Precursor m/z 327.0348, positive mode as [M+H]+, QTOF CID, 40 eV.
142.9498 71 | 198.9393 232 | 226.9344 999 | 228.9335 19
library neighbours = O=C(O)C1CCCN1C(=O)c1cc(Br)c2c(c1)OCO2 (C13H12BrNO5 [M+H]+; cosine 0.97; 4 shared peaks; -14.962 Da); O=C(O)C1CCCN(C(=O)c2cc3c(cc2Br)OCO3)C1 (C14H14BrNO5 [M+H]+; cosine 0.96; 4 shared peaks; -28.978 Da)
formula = C13H15BrN2O3
smiles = NCC1CCN(C(=O)c2cc(Br)c3c(c2)OCO3)C1
name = 1-[1-(7-bromo-1,3-dioxaindane-5-carbonyl)pyrrolidin-3-yl]methanamine
